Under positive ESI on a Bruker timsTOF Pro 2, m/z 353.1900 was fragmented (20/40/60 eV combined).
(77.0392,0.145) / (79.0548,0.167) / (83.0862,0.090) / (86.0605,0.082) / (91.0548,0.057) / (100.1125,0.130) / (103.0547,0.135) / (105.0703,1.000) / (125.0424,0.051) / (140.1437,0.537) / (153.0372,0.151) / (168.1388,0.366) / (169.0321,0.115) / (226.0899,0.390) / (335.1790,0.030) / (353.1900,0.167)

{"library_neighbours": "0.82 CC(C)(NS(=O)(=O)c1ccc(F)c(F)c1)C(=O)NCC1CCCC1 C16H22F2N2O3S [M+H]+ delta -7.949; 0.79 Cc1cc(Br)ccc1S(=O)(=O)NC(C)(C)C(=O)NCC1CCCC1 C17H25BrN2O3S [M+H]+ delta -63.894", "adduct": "[M+H]+", "candidate_formulas": "C18H28N2O3S (+1.9 ppm), C10H24N8O6 (+2.4 ppm), C16H30FO5P (+3.5 ppm), C21H24F4 (+3.7 ppm), C11H22F6N6 (+4.9 ppm); 46 CHNOPSFCl formulas within 10 ppm", "formula": "C18H28N2O3S", "fragments": "226.0899 C11H16NO2S+, 140.1437 C9H18N+, 105.0703 C8H9+", "diagnostic_ions": "77.0392 = phenyl", "rdbe": "6", "smiles": "Cc1ccc(C)c(S(=O)(=O)NC(C)(C)C(=O)NCC2CCCC2)c1", "name": "N-(cyclopentylmethyl)-2-(2,5-dimethylbenzenesulfonamido)-2-methylpropanamide"}
